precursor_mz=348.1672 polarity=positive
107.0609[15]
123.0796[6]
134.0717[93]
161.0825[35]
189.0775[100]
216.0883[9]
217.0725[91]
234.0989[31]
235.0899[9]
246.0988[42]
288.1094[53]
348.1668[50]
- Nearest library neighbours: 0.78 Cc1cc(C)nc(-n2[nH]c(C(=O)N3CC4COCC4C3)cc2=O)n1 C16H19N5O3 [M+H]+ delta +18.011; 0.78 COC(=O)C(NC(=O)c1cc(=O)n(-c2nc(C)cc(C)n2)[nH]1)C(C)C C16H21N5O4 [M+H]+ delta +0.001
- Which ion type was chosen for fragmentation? [M+H]+
- Possible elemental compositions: C15H29Cl2F2NO (+1.4 ppm), C16H21N5O4 (+1.6 ppm), C19H20F3N3 (-2.9 ppm), C16H21F4N3O (-6.2 ppm), C13H25N5O4S (-8.1 ppm); 47 CHNOPSFCl formulas within 10 ppm
- Molecular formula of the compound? C16H21N5O4
- Annotate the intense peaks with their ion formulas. 288.1094 C13H14N5O3+; 246.0988 C11H12N5O2+; 217.0725 C10H9N4O2+; 189.0775 C9H9N4O+; 161.0825 C8H9N4+
- Canonical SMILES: C(=O)(CCNC(=O)c1cc(=O)n(-c2nc(C)cc(C)n2)[nH]1)OCCC
- Exam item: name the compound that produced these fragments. propyl 3-{[1-(4,6-dimethylpyrimidin-2-yl)-5-oxo-2,5-dihydro-1H-pyrazol-3-yl]formamido}propanoate
- MS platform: Bruker timsTOF Pro 2
- Energy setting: 20/40/60 eV combined
- CCS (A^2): 191.6
